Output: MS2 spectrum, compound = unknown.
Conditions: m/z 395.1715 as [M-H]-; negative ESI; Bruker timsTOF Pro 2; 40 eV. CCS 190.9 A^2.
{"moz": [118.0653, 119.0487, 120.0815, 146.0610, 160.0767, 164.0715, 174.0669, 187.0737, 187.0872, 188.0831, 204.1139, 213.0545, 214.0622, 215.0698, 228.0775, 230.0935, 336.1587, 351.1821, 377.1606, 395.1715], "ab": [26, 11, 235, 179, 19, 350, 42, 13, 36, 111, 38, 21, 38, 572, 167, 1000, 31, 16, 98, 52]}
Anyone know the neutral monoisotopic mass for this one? 396.1798
Parent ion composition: C21H23N4O4-
Which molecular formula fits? C21H24N4O4
SMILES: Cc1nc2c(c(C)c1CCC(=O)Nc1cccc(CCC(=O)O)c1)c(=O)[nH]n2C
Record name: 3-[3-(3-{1,4,6-trimethyl-3-oxo-1H,2H,3H-pyrazolo[3,4-b]pyridin-5-yl}propanamido)phenyl]propanoic acid
